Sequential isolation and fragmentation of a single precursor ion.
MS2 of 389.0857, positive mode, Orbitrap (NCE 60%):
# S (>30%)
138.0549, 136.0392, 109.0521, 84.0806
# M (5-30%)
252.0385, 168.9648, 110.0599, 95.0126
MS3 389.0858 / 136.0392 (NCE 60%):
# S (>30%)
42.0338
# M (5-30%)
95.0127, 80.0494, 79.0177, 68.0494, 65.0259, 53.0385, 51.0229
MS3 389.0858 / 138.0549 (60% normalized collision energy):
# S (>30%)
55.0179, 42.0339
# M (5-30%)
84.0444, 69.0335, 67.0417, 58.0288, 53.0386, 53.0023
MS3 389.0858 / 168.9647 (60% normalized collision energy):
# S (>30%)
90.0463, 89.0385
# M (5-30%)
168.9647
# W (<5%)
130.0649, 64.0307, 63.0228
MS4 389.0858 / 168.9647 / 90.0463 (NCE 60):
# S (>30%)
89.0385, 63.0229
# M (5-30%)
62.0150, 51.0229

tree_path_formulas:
C19H22BrN2O2+, minus C12H16BrN gives C7H6NO2+
C19H22BrN2O2+, minus C12H14BrN gives C7H8NO2+
C19H22BrN2O2+, minus C12H16N2O2 gives C7H6Br+, minus Br gives C7H6+
{"adduct": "[M+H]+", "formula": "C19H21BrN2O2", "smiles": "Cn1cc(C(=O)N2CCCCC2Cc2ccccc2Br)ccc1=O"}
